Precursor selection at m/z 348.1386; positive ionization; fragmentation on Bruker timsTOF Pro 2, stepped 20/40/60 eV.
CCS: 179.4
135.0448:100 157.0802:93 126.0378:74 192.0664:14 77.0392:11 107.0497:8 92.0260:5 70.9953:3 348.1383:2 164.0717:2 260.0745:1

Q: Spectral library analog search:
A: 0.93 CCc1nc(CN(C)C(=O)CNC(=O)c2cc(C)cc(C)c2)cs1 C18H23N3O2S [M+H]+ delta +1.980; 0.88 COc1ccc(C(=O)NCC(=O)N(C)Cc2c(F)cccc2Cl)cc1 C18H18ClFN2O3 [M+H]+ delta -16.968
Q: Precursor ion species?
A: [M+H]+
Q: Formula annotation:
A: C17H21N3O3S
Q: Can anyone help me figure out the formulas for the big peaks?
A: 192.0664 C10H10NO3+, 157.0802 C7H13N2S+, 135.0448 C8H7O2+, 126.0378 C6H8NS+, 77.0392 C6H5+
Q: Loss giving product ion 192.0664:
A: C7H12N2S
Q: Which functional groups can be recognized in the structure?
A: amide, methoxy, benzene ring, thiazole
Q: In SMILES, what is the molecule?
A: CCc1nc(CN(C)C(=O)CNC(=O)c2ccc(OC)cc2)cs1
